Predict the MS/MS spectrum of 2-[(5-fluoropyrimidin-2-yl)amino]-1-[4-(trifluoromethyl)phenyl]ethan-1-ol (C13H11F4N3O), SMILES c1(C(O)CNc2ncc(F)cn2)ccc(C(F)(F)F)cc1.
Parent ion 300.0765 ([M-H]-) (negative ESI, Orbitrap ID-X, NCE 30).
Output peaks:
```text
(107.0247 2)
(112.0308 6)
(145.0261 10)
(154.0413 100)
(155.0304 19)
(174.0287 8)
(175.0365 41)
(189.0173 3)
```
